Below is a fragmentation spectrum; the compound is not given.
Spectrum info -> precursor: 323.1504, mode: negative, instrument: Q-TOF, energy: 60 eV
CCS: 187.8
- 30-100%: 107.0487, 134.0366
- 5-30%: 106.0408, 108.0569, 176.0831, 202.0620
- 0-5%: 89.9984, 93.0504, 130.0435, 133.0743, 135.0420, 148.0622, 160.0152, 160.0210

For [M-H]- the neutral molecule weighs 323.1504 + 1.0073 = 324.1577.
Taking C18H20N4O2 from the 33 candidates at 10 ppm (-2.9 ppm error, RDBE 11).
Assign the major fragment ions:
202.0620 C10H8N3O2-, loss of C8H11N
176.0831 C9H10N3O-, loss of C9H9NO
134.0366 C6H4N3O-, loss of C12H15NO
108.0569 C5H6N3-, loss of C13H13NO2
106.0408 C5H4N3-, loss of C13H15NO2
Formula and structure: C18H20N4O2; Cc1ccccc1C(N)C(=O)Nc1ccc(NC(=O)C2CC2)nc1
